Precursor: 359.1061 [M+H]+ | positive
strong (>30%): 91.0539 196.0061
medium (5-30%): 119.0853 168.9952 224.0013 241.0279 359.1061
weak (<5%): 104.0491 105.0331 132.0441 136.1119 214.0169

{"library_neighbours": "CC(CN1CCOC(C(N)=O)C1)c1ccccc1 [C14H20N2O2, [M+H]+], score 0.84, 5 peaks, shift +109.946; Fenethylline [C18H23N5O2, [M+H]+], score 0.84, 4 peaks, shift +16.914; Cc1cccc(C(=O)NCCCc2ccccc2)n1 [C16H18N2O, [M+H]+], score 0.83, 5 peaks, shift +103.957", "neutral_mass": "358.0987", "candidate_formulas": "C18H18N2O4S (+0.3 ppm), C13H21F2O7P (-1.3 ppm), C12H19N6O3PS (+3.1 ppm), C12H21Cl2F5N2 (-3.8 ppm), C16H23O5PS (-4.4 ppm); 58 CHNOPSFCl formulas within 5 ppm", "formula": "C18H18N2O4S", "fragments": "196.0061 C8H6NO3S+, 119.0853 C9H11+, 91.0539 C7H7+", "diagnostic_ions": "91.0539 = benzyl/tropylium", "smiles": "CC(Cc1ccccc1)NC(=O)CN1C(=O)c2ccccc2S1(=O)=O", "instrument": "Orbitrap ID-X", "collision_energy": "stepped or merged NCE 20/30/60"}
